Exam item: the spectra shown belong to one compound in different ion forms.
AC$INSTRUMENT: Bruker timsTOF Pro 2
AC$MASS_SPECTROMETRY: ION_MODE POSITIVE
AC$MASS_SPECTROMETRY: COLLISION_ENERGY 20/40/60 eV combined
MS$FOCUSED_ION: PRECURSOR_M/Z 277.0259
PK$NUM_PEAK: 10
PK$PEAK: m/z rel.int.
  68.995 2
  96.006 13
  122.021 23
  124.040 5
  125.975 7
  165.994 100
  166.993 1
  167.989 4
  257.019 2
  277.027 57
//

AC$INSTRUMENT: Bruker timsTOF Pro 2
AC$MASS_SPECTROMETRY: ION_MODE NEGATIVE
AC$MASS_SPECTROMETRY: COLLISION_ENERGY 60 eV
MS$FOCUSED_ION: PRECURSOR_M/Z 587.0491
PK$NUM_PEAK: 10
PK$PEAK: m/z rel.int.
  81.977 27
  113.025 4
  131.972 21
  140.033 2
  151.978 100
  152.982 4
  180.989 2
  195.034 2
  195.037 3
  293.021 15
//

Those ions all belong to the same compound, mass 294.0292 from 277.0259 as [M+H-H2O]+; 294.0282 from 587.0491 as [2M-H]-.
formula: C10H9F3N2O3S
fragments: from the [2M-H]- precursor, 151.978 C4HF3NS-, 131.972 C4F2NS-
name: 2-({[4-(trifluoromethyl)-1,3-thiazol-2-yl]methyl}carbamoyl)cyclopropane-1-carboxylic acid
smiles: O=C(O)C1CC1C(=O)NCc1nc(C(F)(F)F)cs1
